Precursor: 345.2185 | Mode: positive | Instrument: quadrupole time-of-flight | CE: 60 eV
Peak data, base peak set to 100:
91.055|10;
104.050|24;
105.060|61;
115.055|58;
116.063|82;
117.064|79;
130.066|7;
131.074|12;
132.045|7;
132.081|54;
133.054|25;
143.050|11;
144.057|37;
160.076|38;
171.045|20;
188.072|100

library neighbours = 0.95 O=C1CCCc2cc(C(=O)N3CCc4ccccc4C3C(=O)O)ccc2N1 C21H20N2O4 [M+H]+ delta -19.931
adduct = [M+H]+
formula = C20H28N2O3
precursor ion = C20H29N2O3+
fragments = 188.072 C11H10NO2+; 160.076 C10H10NO+; 132.081 C9H10N+; 116.063 C9H8+; 115.055 C9H7+
name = 7-(7-tert-butyl-1,4-oxazepane-4-carbonyl)-2,3,4,5-tetrahydro-1H-1-benzazepin-2-one
smiles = CC(C)(C)C1CCN(C(=O)c2ccc3c(c2)CCCC(=O)N3)CCO1
